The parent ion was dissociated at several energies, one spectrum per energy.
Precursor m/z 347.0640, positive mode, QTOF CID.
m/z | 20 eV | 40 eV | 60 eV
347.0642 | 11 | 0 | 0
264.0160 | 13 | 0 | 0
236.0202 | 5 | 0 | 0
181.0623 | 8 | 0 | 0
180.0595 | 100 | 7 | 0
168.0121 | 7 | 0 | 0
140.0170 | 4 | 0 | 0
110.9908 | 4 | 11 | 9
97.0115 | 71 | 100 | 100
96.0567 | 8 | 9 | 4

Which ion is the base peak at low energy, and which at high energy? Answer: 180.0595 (C8H10N3S+) and 97.0115 (C5H5S+), respectively.
Question: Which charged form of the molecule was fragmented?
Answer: [M+H]+
Question: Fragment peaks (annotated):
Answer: 180.0595 C8H10N3S+, 110.9908 C5H3OS+, 97.0115 C5H5S+
Question: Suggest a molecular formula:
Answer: C15H14N4O2S2
Question: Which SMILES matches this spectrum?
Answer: c1cnn(Cc2ccsc2)c1NC(=O)CNC(=O)c1ccsc1
